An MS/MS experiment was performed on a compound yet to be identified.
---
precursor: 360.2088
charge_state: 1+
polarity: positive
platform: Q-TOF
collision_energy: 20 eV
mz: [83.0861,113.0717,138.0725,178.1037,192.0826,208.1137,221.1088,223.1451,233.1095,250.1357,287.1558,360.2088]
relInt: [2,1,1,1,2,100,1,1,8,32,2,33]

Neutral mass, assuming [M+H]+: 360.2088 - 1.0073 = 359.2015 Da.
Formula: C20H26FN3O2, +1.7 ppm, RDBE 9 (one of 43 candidates at 10 ppm).
Diagnostic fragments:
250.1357 C13H17FN3O+, loss of C7H10O
208.1137 C12H15FNO+, loss of C8H12N2O
Which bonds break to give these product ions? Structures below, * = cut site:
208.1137 *CN1CCOC(c2ccc(F)c(C)c2)C1
What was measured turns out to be Cc1cc(C2CN(Cc3noc(C4CCCCC4)n3)CCO2)ccc1F, i.e. C20H26FN3O2.
